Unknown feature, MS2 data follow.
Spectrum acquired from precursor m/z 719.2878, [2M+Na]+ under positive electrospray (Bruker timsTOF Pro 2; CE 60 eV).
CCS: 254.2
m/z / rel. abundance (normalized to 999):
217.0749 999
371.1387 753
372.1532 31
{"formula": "C18H21FN2O4", "smiles": "O=C(CC1(C(=O)O)CCCC1)Nc1cc(N2CCCC2=O)ccc1F"}
